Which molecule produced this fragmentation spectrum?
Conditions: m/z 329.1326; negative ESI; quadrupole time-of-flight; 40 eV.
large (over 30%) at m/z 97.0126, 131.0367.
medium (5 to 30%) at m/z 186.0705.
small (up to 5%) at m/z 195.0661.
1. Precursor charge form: [M-H]-
2. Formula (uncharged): C18H22N2O2S
3. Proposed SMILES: OC1CCN(Cc2ccccc2NC(=O)c2cscc2C)CC1
